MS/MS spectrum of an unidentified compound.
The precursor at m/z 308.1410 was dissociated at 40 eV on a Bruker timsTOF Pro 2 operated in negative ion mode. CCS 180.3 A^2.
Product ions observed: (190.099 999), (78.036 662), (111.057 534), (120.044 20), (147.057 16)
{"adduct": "[M-H]-", "formula": "C18H19N3O2", "smiles": "O=C(NC1CCN(C(=O)Cc2ccccc2)C1)c1ccncc1"}
